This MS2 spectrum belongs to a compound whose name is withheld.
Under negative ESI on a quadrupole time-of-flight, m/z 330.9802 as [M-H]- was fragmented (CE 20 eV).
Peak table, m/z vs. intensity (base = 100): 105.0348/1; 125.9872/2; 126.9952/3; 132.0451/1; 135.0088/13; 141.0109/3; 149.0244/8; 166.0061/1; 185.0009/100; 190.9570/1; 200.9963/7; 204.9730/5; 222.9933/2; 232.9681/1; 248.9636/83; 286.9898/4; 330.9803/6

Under [M-H]-, neutral M equals 330.9802 + 1.0073 = 331.9875 Da.
108 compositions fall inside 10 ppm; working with C11H9ClN2O6S (+1.5 ppm; RDBE 8).
Working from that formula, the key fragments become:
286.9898 C10H8ClN2O4S-, loss of carbon dioxide (CO2)
248.9636 C8H6ClO5S-, loss of C3H2N2O
204.9730 C7H6ClO3S-, loss of C4H2N2O3
185.0009 C8H6ClO3-, loss of C3H2N2O3S
149.0244 C8H5O3-, loss of C3H3ClN2O3S
135.0088 C7H3O3-, loss of C4H5ClN2O3S
In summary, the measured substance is COc1cc(S(=O)(=O)Nc2cnoc2)c(Cl)cc1C(=O)O, of composition C11H9ClN2O6S.
